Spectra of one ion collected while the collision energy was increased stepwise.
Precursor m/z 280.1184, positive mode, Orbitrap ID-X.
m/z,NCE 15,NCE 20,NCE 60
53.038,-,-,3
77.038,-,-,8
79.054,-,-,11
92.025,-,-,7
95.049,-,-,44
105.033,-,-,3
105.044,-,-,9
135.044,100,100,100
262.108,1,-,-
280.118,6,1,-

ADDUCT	[M+H]+
FORMULA	C14H17NO5
SMILES	COc1ccccc1C(=O)N1CCOCC1CC(=O)O
